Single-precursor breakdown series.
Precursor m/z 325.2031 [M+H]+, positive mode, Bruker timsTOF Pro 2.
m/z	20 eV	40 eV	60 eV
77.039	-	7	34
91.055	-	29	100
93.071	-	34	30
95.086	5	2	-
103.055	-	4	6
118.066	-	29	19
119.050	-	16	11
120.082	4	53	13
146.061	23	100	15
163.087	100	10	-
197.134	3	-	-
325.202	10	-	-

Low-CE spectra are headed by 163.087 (C9H11N2O+); high-CE spectra are headed by 91.055 (C7H7+).
1. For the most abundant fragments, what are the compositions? 163.087 C9H11N2O+, 146.061 C9H8NO+, 120.082 C8H10N+, 119.050 C8H7O+, 118.066 C8H8N+, 93.071 C7H9+, 91.055 C7H7+, 77.039 C6H5+
2. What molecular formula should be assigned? C19H24N4O
3. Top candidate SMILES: O=C(NCc1ccc(Cn2cccn2)cc1)NC(C1CC1)C1CC1
